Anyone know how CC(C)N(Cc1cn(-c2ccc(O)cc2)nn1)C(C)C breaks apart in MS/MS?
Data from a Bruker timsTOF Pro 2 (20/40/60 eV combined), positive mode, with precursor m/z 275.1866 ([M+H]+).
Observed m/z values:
[90.047] 3
[91.055] 29
[102.128] 6
[114.128] 46
[117.058] 33
[118.065] 24
[128.050] 6
[146.061] 100
[189.103] 8
[205.135] 2
[233.140] 3
[275.188] 23
